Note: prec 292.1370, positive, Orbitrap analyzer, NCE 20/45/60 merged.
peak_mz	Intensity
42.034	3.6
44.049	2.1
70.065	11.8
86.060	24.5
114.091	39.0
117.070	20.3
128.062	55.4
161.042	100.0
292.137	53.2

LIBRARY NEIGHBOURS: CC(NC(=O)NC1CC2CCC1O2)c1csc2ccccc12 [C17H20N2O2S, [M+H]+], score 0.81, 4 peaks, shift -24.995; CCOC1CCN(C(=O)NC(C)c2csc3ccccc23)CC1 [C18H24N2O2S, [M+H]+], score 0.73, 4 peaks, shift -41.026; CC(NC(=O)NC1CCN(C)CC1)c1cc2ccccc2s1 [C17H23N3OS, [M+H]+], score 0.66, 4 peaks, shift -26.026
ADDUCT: [M+H]+
NEUTRAL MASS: 291.1293
CANDIDATE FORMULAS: C10H20F3NO5 (+1.3 ppm), C16H21NO2S (+1.5 ppm), C11H16F3N5O (-3.3 ppm); 7 CHNOPSFCl formulas within 5 ppm
FORMULA: C16H21NO2S
PRECURSOR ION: C16H22NO2S+
FRAGMENTS: 161.042 C10H9S+, 114.091 C6H12NO+, 86.060 C4H8NO+, 70.065 C4H8N+, 42.034 C2H4N+
CLASS: Benzothiophenes / 1-benzothiophenes
SMILES: c1(CCOCCCN2CC(O)C2)ccc2sccc2c1
NAME: Edonerpic
